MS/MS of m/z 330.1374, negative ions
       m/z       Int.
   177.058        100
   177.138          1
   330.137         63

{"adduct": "[M-H]-", "neutral_mass": "331.1445", "formula": "C16H18FN5O2", "fragments": "177.058 C8H6FN4-", "smiles": "O=C(CCCNC(=O)C1CC1)Nc1nc(-c2ccccc2F)n[nH]1", "name": "4-(cyclopropylformamido)-N-[3-(2-fluorophenyl)-1H-1,2,4-triazol-5-yl]butanamide", "instrument": "Bruker timsTOF Pro 2", "collision_energy": "20 eV", "ccs": "178.9"}
